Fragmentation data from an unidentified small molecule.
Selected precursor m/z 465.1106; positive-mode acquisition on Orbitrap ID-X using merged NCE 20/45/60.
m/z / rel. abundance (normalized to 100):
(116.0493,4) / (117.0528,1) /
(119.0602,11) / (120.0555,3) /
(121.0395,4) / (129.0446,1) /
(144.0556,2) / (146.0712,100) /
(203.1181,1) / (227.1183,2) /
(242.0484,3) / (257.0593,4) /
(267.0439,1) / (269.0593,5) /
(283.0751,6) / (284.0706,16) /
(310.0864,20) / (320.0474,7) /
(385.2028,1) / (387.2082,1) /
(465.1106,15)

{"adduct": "[M+H]+", "neutral_mass": "464.1031", "precursor_ion": "C22H19Cl2N8+", "fragments": "320.0474 C14H12Cl2N5+, 284.0706 C14H11ClN5+, 283.0751 C15H12ClN4+, 146.0712 C8H8N3+, 119.0602 C7H7N2+", "formula": "C22H18Cl2N8", "rdbe": "17", "class": "Pyrimidines and pyrimidine derivatives", "groups": "nitrile, benzene ring, pyridine, imidazole, pyrimidine, aryl chloride", "smiles": "Cc1cnc(-c2cnc(NCCNc3ccc(C#N)cn3)nc2-c2ccc(Cl)cc2Cl)[nH]1"}
